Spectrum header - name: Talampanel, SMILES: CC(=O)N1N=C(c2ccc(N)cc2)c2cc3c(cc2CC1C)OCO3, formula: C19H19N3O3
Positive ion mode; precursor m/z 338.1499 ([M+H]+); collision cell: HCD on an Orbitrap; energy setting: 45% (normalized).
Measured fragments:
- 0-5%: 108.0682 [C6H8N2+],109.0760 [C6H9N2+],131.0492 [C9H7O+],158.0601 [C10H8NO+],160.0393 [C9H6NO2+],264.1018 [C17H14NO2+],279.1130 [C17H15N2O2+]
- 5-30%: 130.0652 [C9H8N+],133.0760 [C8H9N2+],161.0598 [C10H9O2+]
- 30-100%: 188.0707 [C11H10NO2+],296.1396 [C17H18N3O2+]
